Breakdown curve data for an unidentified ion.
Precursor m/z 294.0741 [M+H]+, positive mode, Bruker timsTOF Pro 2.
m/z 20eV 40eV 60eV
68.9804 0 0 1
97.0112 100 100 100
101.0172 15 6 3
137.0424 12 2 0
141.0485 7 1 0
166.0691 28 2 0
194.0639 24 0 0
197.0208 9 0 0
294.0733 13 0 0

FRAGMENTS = 194.0639 C10H12NOS+, 166.0691 C9H12NS+, 137.0424 C8H9S+, 101.0172 C3H5N2S+, 97.0112 C5H5S+
FORMULA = C13H15N3OS2
SMILES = C1CC1N(CC(=O)Nc1nccs1)Cc1ccsc1
